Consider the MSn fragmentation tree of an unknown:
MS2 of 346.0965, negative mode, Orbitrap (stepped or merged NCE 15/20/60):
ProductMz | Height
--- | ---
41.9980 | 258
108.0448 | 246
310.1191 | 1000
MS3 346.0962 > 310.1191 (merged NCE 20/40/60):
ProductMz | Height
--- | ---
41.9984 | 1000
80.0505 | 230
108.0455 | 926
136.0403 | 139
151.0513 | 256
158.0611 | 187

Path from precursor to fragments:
C17H17ClN3O3- -(ClH)-> C17H16N3O3-
The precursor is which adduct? [M+Cl]-. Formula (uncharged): C17H17N3O3. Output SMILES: c1cccc2c1CC(C(N)=O)N(C(=O)c1cc(C)[nH]c(=O)c1)C2. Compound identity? (3S)-2-(2-hydroxy-6-methylpyridine-4-carbonyl)-1,2,3,4-tetrahydroisoquinoline-3-carboxamide.
